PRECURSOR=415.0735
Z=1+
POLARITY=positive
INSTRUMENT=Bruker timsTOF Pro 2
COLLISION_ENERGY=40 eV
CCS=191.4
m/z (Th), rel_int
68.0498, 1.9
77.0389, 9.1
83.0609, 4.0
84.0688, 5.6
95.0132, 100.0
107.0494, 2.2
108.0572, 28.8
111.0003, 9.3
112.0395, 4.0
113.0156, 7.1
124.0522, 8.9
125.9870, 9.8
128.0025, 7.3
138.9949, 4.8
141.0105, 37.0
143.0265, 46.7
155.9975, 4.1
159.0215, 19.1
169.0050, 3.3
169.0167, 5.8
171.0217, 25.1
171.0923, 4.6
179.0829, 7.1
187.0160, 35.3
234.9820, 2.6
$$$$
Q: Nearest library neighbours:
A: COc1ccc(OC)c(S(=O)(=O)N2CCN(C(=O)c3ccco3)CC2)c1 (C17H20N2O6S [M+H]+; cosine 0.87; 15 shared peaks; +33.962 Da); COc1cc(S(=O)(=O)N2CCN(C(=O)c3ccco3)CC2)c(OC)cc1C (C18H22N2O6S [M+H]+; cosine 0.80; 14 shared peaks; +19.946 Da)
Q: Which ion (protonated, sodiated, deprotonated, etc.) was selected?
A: [M+H]+
Q: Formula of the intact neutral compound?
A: C17H19ClN2O6S
Q: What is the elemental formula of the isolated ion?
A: C17H20ClN2O6S+
Q: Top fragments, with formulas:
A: 143.0265 C7H8ClO+; 141.0105 C7H6ClO+; 95.0132 C5H3O2+
Q: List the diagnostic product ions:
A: 77.0389 = phenyl
Q: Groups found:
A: amide; methoxy; sulfonamide; benzene ring; piperazine; furan; aryl chloride
Q: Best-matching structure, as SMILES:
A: COc1cc(S(=O)(=O)N2CCN(C(=O)c3ccco3)CC2)c(OC)cc1Cl
